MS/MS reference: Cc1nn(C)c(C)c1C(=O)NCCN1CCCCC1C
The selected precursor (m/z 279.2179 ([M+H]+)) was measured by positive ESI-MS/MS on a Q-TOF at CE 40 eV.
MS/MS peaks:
137.0715 = 1000 = C7H9N2O+
180.1137 = 614 = C9H14N3O+
